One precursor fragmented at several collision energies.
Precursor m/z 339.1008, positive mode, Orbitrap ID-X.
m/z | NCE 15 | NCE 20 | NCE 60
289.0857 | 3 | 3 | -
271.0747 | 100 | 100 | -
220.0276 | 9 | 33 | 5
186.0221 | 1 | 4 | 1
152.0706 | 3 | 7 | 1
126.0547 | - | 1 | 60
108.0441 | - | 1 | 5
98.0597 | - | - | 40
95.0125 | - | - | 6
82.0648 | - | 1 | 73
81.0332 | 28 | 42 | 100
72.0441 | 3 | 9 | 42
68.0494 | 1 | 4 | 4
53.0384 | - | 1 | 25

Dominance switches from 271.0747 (C11H15N2O4S+) to 81.0332 (C5H5O+) across the collision energy range.
Adduct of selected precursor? [M+H]+
Product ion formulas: 271.0747 C11H15N2O4S+; 126.0547 C6H8NO2+; 98.0597 C5H8NO+; 82.0648 C5H8N+; 81.0332 C5H5O+; 72.0441 C3H6NO+; 53.0384 C4H5+
Molecular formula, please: C15H18N2O5S
Suggested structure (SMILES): CN(C)C(=O)c1ccc(S(=O)(=O)N(Cc2ccco2)C2CC2)o1
